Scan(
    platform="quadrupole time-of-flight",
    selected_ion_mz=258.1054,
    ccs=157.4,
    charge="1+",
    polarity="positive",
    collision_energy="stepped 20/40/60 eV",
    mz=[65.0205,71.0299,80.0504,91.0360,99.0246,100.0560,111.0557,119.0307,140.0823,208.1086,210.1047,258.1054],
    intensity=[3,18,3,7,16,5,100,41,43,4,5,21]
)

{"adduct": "[M+H]+", "formula": "C11H13F2N3O2", "smiles": "Cc1noc(C2CN(C(=O)C3C(C)C3(F)F)C2)n1"}
